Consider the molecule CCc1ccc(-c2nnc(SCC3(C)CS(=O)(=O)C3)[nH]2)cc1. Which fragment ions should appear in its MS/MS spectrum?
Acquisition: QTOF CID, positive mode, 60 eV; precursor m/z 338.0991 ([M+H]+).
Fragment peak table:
226.1345 107
211.1111 47
206.0751 282 (C10H12N3S+)
191.0515 192
190.0440 120 (C9H8N3S+)
178.0438 270 (C8H8N3S+)
147.0921 180
136.0223 39
132.0812 999
131.0670 120
130.0657 76
120.0685 124
119.0609 86
117.0577 203
116.0501 102
105.0703 71 (C8H9+)
104.0501 233
103.0547 42 (C8H7+)
79.0550 52 (C6H7+)
77.0394 54 (C6H5+)
Ion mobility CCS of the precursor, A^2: 179.6
